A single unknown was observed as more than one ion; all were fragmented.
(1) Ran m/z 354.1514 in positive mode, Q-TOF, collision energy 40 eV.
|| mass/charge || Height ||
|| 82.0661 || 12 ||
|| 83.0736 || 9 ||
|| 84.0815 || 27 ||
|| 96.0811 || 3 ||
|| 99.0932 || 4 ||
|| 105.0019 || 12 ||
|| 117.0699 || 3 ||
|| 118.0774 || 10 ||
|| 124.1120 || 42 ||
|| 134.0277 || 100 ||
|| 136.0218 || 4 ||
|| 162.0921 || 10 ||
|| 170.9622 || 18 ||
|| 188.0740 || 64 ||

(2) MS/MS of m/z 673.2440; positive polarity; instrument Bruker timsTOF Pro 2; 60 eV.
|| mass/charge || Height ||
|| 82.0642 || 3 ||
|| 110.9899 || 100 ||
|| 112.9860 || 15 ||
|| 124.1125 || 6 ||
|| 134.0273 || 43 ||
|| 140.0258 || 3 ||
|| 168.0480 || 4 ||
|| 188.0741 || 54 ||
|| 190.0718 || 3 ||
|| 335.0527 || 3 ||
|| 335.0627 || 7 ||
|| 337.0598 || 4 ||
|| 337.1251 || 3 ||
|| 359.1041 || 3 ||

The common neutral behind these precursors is 336.1176 from 354.1514 as [M+NH4]+, 336.1184 from 673.2440 as [2M+H]+.
Proposed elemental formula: C13H24N2O4S2
Formula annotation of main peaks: from the [M+NH4]+ precursor, 188.0740 C8H14NO2S+; 134.0277 C4H8NO2S+; 105.0019 C3H5O2S+; 84.0815 C5H10N+; 82.0661 C5H8N+
What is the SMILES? N(C1CCCN(S(=O)(=O)C2CC2)C1)S(=O)(=O)CC1CCC1
